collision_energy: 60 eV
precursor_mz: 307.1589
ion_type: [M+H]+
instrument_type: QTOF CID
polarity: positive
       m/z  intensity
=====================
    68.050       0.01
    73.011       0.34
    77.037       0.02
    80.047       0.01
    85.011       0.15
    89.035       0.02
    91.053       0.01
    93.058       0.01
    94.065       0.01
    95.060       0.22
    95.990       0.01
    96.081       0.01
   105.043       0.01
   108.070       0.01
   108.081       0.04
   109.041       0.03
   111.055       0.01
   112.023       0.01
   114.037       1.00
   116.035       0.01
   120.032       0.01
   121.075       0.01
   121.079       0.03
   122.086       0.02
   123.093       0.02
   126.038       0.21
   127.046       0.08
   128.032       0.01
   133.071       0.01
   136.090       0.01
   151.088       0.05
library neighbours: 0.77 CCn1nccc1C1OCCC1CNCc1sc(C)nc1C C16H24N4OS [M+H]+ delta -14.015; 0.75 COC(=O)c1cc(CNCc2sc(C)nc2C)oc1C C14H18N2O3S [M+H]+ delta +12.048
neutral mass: 306.1514
formula: C15H22N4OS
fragments: 127.046 C6H9NS+; 126.038 C6H8NS+; 114.037 C5H8NS+; 95.060 C5H7N2+
smiles: Cc1nc(C)c(CNCC2CCOC2c2cnn(C)c2)s1
